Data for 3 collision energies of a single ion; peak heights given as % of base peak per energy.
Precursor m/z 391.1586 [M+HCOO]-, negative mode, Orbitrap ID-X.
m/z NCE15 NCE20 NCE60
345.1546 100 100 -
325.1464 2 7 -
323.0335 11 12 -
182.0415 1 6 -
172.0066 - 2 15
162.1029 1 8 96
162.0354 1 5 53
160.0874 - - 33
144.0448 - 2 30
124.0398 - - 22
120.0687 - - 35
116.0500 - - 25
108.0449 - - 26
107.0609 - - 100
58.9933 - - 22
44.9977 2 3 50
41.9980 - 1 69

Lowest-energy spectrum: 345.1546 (C18H19F2N4O-) on top. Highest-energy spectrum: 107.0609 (C6H7N2-) on top.
{"fragments": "345.1546 C18H19F2N4O-, 162.1029 C9H12N3-, 160.0874 C9H10N3-, 144.0448 C9H6NO-, 120.0687 C7H8N2-, 116.0500 C8H6N-, 107.0609 C6H7N2-, 41.9980 CNO-", "formula": "C18H20F2N4O", "smiles": "O=C(NC(c1ccccc1)C(F)F)N1CCn2nc(C3CC3)cc2C1"}
